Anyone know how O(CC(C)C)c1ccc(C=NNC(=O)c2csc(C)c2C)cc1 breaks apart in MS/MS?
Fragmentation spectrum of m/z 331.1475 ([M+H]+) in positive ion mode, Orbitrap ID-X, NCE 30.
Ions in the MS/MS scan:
113.0418 81 C6H9S+
120.0442 86 C7H6NO+
138.0370 8 C7H8NS+
139.0211 73 C7H7OS+
154.0319 3 C7H8NOS+
156.0475 15 C7H10NOS+
163.0500 43 C8H7N2O2+
176.1069 100 C11H14NO+
181.0429 11 C8H9N2OS+
219.1128 24 C12H15N2O2+
275.0849 30 C14H15N2O2S+
331.1471 61 C18H23N2O2S+
